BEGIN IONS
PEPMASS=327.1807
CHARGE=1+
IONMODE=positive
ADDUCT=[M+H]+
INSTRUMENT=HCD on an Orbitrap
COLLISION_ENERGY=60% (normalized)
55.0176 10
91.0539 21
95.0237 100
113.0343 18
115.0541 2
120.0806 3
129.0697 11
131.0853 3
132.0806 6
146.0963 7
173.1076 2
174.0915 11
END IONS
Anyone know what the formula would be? C18H22N4O2. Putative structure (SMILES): CC(C)n1nccc1C(=O)NC1CCC(=O)NC1c1ccccc1.
